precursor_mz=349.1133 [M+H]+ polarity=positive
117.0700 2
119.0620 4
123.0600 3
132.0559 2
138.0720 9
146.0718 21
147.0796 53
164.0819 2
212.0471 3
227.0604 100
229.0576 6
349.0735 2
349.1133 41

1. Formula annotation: C16H17FN4O2S
2. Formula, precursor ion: C16H18FN4O2S+
3. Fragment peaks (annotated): 146.0718 C8H8N3+; 138.0720 C8H9FN+
4. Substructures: sulfonamide; benzene ring; pyridine; pyrazole; aryl fluoride
5. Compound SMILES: Cc1nn(C)c2ncc(S(=O)(=O)NC(C)c3ccc(F)cc3)cc12
6. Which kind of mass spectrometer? Bruker timsTOF Pro 2
7. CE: stepped 20/40/60 eV
8. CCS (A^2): 172.8
